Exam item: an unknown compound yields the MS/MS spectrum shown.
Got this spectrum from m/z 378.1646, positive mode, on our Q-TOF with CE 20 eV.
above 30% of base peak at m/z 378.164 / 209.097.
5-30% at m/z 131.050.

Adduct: [M+H]+
Formula: C22H23N3OS
Name: 1-[2-(2-phenylethyl)benzoyl]-4-(1,3-thiazol-2-yl)piperazine
Smiles: O=C(c1ccccc1CCc1ccccc1)N1CCN(c2nccs2)CC1
